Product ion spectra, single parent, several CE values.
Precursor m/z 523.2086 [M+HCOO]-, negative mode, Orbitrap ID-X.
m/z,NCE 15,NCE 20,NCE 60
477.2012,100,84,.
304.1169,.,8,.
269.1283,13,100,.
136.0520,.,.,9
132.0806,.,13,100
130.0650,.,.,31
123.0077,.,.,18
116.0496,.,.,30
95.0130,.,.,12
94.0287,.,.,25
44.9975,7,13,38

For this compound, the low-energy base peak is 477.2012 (C27H29N2O6-) and the high-energy base peak is 132.0806 (C9H10N-).
Fragments	477.2012 C27H29N2O6-; 269.1283 C16H17N2O2-; 132.0806 C9H10N-; 130.0650 C9H8N-; 123.0077 C6H3O3-; 116.0496 C8H6N-; 95.0130 C5H3O2-; 94.0287 C5H4NO-
Formula	C27H30N2O6
Smiles	COc1ccc(CCNC(=O)COc2coc(CN3c4ccccc4CC3C)cc2=O)cc1OC
